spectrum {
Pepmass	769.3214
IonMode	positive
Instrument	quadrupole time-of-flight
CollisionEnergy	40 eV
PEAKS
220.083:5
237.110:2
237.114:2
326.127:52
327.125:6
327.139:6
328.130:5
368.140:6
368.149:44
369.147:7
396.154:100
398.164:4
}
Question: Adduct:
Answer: [2M+Na]+
Question: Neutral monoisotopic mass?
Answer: 373.1651
Question: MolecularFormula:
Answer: C20H19N7O
Question: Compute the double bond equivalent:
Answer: 15
Question: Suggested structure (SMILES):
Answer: Cc1ccc(-n2nc(C(=O)NC(c3ccccc3)c3nnn[nH]3)cc2C)cc1
